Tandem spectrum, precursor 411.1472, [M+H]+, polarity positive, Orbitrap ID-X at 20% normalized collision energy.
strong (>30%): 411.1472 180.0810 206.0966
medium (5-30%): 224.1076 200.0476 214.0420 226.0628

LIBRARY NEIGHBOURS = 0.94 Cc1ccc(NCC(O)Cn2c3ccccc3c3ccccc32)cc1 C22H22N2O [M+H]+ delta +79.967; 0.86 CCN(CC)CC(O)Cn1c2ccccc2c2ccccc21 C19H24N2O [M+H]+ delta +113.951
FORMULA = C23H23ClN2O3
SMILES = COc1cc(NCC(O)Cn2c3ccccc3c3ccccc32)c(OC)cc1Cl
